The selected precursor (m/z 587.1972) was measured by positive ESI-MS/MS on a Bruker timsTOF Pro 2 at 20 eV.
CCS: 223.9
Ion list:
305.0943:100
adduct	[2M+Na]+
formula	C13H18N2O3S
precursor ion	C26H36N4NaO6S2+
